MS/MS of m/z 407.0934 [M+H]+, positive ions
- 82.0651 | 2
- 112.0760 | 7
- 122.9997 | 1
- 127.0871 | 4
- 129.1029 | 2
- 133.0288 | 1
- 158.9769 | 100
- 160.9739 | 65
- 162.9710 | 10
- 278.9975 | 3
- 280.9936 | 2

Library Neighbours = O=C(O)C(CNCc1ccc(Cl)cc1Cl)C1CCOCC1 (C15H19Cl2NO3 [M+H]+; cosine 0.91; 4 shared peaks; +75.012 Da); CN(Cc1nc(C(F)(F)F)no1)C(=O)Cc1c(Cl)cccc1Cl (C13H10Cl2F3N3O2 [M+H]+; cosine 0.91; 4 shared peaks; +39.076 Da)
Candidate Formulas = C13H20Cl2N8OS (+0.8 ppm), C15H22N2O7S2 (-1.8 ppm), C20H20Cl2N2O3 (+2.5 ppm); 228 CHNOPSFCl formulas within 10 ppm
Formula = C20H20Cl2N2O3
Precursor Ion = C20H21Cl2N2O3+
Fragments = 158.9769 C7H5Cl2+, 127.0871 C6H11N2O+, 112.0760 C6H10NO+
Smiles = NC(=O)C1CCN(C(=O)c2ccccc2OCc2ccc(Cl)cc2Cl)CC1
Instrument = Bruker timsTOF Pro 2
Collision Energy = 40 eV
Ccs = 190.4
